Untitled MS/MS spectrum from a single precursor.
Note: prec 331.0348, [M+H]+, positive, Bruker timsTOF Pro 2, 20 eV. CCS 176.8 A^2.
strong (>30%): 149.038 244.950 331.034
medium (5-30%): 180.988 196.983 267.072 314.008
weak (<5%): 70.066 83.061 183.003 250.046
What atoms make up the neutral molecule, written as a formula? C13H15ClN2O2S2. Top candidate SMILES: C1C(N)CCN1S(=O)(=O)c1c(C)sc2ccc(Cl)cc12.
